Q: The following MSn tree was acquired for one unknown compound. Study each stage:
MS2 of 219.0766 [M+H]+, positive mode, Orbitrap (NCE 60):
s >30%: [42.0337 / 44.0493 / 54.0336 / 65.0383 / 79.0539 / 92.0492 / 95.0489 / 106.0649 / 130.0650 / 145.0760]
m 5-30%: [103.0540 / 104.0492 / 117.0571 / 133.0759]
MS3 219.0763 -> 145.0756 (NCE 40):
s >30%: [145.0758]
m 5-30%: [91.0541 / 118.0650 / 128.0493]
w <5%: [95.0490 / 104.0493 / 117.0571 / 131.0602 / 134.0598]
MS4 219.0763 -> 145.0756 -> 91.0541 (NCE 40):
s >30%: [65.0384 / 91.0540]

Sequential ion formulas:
C11H11N2O3+ -(C2H2O3)-> C9H9N2+ -(C2H2N2)-> C7H7+
So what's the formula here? C11H10N2O3. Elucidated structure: CC1=NN(c2ccc(C(=O)O)cc2)C(=O)C1.
